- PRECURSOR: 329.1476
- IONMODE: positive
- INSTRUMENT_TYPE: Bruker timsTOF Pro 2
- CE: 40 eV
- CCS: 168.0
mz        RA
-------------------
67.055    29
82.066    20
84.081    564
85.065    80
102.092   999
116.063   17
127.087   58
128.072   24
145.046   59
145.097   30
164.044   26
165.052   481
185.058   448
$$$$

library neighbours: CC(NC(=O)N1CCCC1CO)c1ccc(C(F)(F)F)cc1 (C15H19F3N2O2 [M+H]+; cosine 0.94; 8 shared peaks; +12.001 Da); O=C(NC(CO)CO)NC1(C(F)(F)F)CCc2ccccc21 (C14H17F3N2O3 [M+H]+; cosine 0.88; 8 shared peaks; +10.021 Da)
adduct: [M+H]+
candidate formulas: C16H19F3N2O2 (+1.4 ppm), C21H22ClF (+2.8 ppm), C9H22FN6O4P (-6.4 ppm); 49 CHNOPSFCl formulas within 10 ppm
formula: C16H19F3N2O2
smiles: O=C(NC1(C(F)(F)F)CCc2ccccc21)N1CCCC1CO
